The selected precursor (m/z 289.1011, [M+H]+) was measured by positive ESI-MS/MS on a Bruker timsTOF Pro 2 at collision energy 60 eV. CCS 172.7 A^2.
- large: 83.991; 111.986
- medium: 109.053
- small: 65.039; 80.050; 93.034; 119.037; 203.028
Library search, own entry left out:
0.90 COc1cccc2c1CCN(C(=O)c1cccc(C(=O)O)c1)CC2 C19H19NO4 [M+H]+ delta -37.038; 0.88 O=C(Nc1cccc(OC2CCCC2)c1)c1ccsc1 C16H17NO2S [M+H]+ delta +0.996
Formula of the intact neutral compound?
C15H16N2O2S
Interpreted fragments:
203.028 C10H7N2OS+, 111.986 C4H2NOS+, 109.053 C6H7NO+, 83.991 C3H2NS+
Report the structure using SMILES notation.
O=C(Nc1ccc(OC2CCCC2)cc1)c1cscn1
